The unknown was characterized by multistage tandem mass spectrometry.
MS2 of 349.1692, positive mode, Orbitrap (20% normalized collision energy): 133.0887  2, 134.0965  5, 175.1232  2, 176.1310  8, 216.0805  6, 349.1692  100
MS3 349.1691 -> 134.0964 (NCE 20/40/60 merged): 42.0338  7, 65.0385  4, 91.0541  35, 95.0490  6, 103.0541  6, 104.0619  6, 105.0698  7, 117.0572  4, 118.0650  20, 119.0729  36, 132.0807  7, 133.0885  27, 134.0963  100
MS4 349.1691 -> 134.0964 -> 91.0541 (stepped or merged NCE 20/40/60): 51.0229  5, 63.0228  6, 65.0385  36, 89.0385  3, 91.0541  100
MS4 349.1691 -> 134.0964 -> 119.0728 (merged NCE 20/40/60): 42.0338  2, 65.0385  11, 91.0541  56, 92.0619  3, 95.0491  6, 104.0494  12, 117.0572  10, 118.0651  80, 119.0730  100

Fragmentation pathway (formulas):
C17H25N4O2S+ -(C8H13N3O2S)-> C9H12N+ -(C2H5N)-> C7H7+
C17H25N4O2S+ -(C8H13N3O2S)-> C9H12N+ -(CH3)-> C8H9N+
adduct: [M+H]+
formula: C17H24N4O2S
smiles: CC(C)n1cc(S(=O)(=O)N2CCN(C)CC2c2ccccc2)cn1
